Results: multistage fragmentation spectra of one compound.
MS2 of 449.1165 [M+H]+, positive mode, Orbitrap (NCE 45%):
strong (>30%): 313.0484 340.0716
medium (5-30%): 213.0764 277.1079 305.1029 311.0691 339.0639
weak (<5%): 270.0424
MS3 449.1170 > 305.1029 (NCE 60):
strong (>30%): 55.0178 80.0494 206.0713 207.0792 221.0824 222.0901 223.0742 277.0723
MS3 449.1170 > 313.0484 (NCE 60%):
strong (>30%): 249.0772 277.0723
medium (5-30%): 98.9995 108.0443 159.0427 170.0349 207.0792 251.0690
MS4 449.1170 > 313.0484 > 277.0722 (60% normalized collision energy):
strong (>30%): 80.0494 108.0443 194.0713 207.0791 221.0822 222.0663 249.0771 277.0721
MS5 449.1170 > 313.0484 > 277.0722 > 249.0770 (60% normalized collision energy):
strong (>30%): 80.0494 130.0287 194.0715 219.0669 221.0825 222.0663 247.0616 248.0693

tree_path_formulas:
C24H19ClFN4O2+ -(C7H6ClF)-> C17H13N4O2+
C24H19ClFN4O2+ -(C9H9F)-> C15H10ClN4O2+ -(ClH)-> C15H9N4O2+ -(CO)-> C14H9N4O+
FORMULA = C24H18ClFN4O2
SMILES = n1cnc(Nc2ccc(OCc3cccc(F)c3)c(Cl)c2)c2cc(NC(=O)C=C)ccc12
NAME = Allitinib
